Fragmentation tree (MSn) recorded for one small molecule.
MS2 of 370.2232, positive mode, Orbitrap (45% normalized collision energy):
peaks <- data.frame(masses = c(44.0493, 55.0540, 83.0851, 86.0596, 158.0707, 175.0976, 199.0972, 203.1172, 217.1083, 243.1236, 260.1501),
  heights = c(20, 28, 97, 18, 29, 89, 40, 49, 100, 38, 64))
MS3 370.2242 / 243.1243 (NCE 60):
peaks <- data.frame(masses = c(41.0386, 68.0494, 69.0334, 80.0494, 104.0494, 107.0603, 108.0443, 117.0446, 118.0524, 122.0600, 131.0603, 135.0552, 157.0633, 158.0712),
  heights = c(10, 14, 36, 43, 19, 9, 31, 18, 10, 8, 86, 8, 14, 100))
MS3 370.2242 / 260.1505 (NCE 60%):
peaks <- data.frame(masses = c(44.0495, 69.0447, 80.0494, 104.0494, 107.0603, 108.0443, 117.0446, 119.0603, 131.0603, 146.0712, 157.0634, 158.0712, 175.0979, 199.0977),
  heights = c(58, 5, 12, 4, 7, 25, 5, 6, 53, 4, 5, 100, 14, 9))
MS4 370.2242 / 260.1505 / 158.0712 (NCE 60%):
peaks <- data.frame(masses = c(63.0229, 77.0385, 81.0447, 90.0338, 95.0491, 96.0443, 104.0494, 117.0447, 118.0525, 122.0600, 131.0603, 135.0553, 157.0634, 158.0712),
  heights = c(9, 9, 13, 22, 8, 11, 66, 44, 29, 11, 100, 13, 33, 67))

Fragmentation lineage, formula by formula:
C20H28N5O2+, minus C7H13NO gives C13H15N4O+
C20H28N5O2+, minus C7H10O gives C13H18N5O+, minus C4H10N2O gives C9H8N3+
Q: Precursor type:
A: [M+H]+
Q: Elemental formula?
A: C20H27N5O2
Q: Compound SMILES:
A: CC(CC(=O)NCc1cccnc1-n1ccnc1)NC(=O)C1CCCCC1
